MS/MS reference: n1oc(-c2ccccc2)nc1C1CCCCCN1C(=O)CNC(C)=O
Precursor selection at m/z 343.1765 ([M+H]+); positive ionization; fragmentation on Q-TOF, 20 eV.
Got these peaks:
98.097 ... 542 [C6H12N+]
244.145 ... 1000 [C14H18N3O+]
301.166 ... 126 [C16H21N4O2+]
343.178 ... 65 [C18H23N4O3+]
Collision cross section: 182.4
